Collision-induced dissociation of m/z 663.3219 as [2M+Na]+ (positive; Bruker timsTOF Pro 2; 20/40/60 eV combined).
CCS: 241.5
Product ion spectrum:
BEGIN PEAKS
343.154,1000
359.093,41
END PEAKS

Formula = C16H21FN4O2
Fragments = 343.154 C16H21FN4NaO2+
